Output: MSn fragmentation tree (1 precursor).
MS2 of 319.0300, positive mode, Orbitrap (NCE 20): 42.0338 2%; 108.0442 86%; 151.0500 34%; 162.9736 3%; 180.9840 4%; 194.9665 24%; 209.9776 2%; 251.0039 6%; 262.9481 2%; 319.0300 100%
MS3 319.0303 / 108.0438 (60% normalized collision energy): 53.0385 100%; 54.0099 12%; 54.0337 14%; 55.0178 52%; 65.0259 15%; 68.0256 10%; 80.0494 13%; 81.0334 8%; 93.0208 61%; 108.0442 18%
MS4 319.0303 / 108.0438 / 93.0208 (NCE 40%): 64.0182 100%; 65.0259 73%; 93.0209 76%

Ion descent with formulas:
C15H12ClN2O2S+, minus C9H6ClNOS gives C6H6NO+, minus CH3 gives C5H3NO+
Adduct: [M+H]+
Formula: C15H11ClN2O2S
Smiles: CC(=NNC(=O)c1sc2ccccc2c1Cl)c1ccco1
